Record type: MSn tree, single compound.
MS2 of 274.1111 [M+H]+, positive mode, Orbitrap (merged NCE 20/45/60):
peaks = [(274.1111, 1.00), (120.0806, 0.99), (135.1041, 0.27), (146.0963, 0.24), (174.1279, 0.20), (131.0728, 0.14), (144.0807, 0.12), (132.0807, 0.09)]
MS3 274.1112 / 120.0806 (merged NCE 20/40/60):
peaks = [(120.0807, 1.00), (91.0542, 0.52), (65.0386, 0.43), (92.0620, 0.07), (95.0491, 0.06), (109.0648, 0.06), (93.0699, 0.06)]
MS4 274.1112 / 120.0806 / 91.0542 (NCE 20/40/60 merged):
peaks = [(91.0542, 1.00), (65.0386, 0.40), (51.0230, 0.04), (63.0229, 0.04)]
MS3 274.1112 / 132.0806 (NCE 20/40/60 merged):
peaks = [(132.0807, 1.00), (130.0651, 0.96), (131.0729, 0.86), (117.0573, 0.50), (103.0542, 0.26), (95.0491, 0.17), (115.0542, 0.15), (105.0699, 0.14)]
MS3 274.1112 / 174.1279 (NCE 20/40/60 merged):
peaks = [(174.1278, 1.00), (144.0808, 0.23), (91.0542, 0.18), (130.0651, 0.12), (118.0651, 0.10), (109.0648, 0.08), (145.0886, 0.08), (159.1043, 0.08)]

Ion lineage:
C12H20NO4S+, minus C4H10O4S gives C8H10N+, minus CH3N gives C7H7+
C12H20NO4S+, minus C3H10O4S gives C9H10N+
C12H20NO4S+, minus H4O4S gives C12H16N+
formula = C12H19NO4S
class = Benzene and substituted derivatives / Toluenes
smiles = CCN(CC(O)CS(=O)(=O)O)c1cccc(C)c1
